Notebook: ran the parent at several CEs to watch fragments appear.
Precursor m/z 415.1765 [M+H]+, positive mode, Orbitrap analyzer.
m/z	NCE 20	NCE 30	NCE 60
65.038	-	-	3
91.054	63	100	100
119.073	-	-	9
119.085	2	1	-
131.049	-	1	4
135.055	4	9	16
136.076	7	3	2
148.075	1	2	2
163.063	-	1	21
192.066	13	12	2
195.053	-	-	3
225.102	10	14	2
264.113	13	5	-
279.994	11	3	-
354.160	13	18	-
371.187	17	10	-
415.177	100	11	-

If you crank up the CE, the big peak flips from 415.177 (C24H23N4O3+) to 91.054 (C7H7+).
- Neutral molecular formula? C24H22N4O3
- Assigned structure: CC(NC(=O)OCc1ccccc1)c1ccc(C(=O)Nc2ccnc3[nH]ccc23)cc1
